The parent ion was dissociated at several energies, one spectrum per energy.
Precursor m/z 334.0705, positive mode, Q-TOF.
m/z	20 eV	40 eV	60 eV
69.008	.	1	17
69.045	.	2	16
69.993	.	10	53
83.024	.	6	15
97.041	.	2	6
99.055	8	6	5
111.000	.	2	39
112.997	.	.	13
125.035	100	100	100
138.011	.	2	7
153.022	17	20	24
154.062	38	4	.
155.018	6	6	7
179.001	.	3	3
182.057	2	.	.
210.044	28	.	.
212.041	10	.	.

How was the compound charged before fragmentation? [M+H]+. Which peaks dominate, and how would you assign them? 210.044 C9H9ClN3O+, 154.062 C6H8N3O2+, 153.022 C7H6ClN2+, 125.035 C5H5N2O2+, 111.000 C6H4Cl+, 83.024 C3H3N2O+, 69.045 C3H5N2+, 69.008 C2HN2O+. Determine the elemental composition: C14H12ClN5O3. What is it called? 1-{[3-(4-chlorophenyl)-1,2,4-oxadiazol-5-yl]methyl}-3-(5-methyl-1,2-oxazol-3-yl)urea. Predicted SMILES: Cc1cc(NC(=O)NCc2nc(-c3ccc(Cl)cc3)no2)no1.
